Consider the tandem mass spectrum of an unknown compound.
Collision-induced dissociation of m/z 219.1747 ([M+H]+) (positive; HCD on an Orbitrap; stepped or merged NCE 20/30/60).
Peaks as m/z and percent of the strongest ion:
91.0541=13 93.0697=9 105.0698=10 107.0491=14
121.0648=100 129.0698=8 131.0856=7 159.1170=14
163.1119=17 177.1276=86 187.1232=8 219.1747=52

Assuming [M+H]+, subtracting the adduct gives 219.1747 - 1.0073 = 218.1674 Da for the neutral.
Mass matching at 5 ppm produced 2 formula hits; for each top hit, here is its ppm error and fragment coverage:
C15H22O +1.6 ppm, 94%
C12H23FO2 -3.6 ppm, 0%
Record: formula C15H22O; mass accuracy +1.6 ppm; RDBE 5; chosen by fragment support.
Main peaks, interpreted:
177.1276 C12H17O+, loss of C3H6
163.1119 C11H15O+, loss of C4H8
159.1170 C12H15+, loss of C3H8O
129.0698 C10H9+, loss of C5H14O
121.0648 C8H9O+, loss of C7H14
107.0491 C7H7O+, loss of C8H16
105.0698 C8H9+, loss of C7H14O
93.0697 C7H9+, loss of C8H14O
91.0541 C7H7+, loss of C8H16O
Fragment-to-structure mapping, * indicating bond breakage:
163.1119 *CC1=CC(=O)C2C(C1(*)C)C2(C)C
What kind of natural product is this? Terpenoids; Sesquiterpenoids; Aristolane sesquiterpenoids
Where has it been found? Laurencia similis, Cyperus rotundus, Axinyssa isabela, Porella cordaeana and others
Confirmed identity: Aristolone, C15H22O, CC1CCCC2=CC(=O)C3C(C3(C)C)C21C
